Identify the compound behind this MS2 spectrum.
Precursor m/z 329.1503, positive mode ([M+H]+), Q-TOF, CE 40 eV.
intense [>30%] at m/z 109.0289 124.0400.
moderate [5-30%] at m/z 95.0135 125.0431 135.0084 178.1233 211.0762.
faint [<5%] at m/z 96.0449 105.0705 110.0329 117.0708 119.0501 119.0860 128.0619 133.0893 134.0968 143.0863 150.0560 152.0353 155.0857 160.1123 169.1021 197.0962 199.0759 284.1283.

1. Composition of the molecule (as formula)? C18H20N2O4
2. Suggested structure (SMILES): C1C(c2ccccc2C)OCCN1C(=O)c1ccoc1CC(N)=O
